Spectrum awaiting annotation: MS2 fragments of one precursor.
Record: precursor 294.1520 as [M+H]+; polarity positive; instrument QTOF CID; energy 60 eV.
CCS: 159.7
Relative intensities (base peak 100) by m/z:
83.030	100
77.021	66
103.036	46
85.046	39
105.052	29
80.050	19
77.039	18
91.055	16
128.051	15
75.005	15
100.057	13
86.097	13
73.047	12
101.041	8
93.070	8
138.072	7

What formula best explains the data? C13H21F2NO4. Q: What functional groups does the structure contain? ester; amide; alcohol; methoxy. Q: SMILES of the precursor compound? C(CC)(CC)(NC(=O)C(F)(F)C1(O)CCC1)C(=O)OC.
